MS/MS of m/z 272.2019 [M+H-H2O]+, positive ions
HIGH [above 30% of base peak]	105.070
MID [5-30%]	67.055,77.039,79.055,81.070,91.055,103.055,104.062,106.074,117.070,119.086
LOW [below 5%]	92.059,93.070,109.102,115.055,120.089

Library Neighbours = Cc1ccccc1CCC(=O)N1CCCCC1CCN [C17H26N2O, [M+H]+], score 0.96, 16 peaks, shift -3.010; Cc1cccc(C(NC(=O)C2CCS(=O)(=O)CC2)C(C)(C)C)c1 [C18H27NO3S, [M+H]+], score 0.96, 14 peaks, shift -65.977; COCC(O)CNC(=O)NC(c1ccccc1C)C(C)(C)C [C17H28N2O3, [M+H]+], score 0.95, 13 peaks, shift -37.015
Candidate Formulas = C18H27NO2 (+3.5 ppm), C13H28ClN5 (+6.4 ppm), C15H31NO2S (-8.2 ppm), C11H24FN7O (+8.8 ppm); 7 CHNOPSFCl formulas within 10 ppm
Formula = C18H27NO2
Fragments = 119.086 C9H11+, 117.070 C9H9+, 105.070 C8H9+, 103.055 C8H7+, 91.055 C7H7+, 79.055 C6H7+, 77.039 C6H5+, 67.055 C5H7+
Diagnostic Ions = 91.055 = benzyl/tropylium; 77.039 = phenyl
Smiles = Cc1ccc(CCC(=O)NCC2(C)CCCCC2O)cc1
Instrument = Bruker timsTOF Pro 2
Collision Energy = 60 eV
Ccs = 165.5
